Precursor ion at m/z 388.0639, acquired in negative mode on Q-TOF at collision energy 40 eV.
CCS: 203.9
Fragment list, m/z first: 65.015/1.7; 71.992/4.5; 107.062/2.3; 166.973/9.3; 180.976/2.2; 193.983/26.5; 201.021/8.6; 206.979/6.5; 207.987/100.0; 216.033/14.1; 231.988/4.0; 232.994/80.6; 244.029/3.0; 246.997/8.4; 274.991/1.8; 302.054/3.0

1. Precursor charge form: [M-H]-
2. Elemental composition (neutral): C17H16ClN5O2S
3. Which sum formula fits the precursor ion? C17H15ClN5O2S-
4. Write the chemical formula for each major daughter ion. 206.979 C9H4ClN2S-; 193.983 C9H5ClNS-
5. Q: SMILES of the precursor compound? c1cc(-c2csc(NC(=O)c3cn(CC4(C)COC4)nn3)n2)ccc1Cl
